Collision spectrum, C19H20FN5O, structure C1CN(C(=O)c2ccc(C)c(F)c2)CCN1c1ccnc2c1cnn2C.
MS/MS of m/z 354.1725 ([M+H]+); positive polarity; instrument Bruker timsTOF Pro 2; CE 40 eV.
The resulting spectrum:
m/z (Th)	height
70.0653	12
109.0453	11
137.0402	100
147.0797	6
149.0827	2
150.0672	2
161.0814	3
162.0716	3
175.0983	12
205.1140	3
206.0984	97
354.1729	36
